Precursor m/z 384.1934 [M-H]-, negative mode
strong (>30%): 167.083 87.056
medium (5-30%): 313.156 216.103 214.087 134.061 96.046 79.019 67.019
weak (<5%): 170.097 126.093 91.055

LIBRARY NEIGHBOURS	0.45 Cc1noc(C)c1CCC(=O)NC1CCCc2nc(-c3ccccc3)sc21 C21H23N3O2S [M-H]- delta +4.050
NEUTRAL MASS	385.2002
FORMULA	C21H27N3O4
FRAGMENTS	216.103 C13H14NO2-; 167.083 C8H11N2O2-; 134.061 C8H8NO-; 96.046 C5H6NO-; 87.056 C3H7N2O-
SMILES	N(C)(CC(=O)NCc1ccco1)C(=O)C(NC(=O)c1ccccc1C)C(C)C
INSTRUMENT	Bruker timsTOF Pro 2
COLLISION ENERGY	40 eV
CCS	190.0
